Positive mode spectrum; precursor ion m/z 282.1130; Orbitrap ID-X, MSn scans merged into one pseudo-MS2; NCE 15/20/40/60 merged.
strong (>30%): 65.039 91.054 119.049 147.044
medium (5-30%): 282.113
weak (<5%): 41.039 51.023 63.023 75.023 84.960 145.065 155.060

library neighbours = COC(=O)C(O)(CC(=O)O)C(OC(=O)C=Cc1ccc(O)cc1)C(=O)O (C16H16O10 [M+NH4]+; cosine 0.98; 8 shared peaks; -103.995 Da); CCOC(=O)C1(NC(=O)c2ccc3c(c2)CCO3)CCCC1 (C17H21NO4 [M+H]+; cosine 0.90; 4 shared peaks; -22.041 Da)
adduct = [M+H-H2O]+
formula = C17H17NO4
name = N-trans-p-Coumaroyloctopamine
smiles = O=C(C=Cc1ccc(O)cc1)NCC(O)c1ccc(O)cc1
reported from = Solanum melongena
